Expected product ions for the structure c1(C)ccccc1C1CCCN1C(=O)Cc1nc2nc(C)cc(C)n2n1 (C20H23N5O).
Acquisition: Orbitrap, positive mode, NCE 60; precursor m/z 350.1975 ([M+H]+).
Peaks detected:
91.054  19 "C7H7+"
105.070  61 "C8H9+"
117.070  39 "C9H9+"
125.071  36
129.070  11 "C10H9+"
130.077  47 "C10H10+"
132.044  8
134.071  37
143.085  13 "C11H11+"
145.101  58 "C11H13+"
179.093  100
189.077  56 "C9H9N4O+"
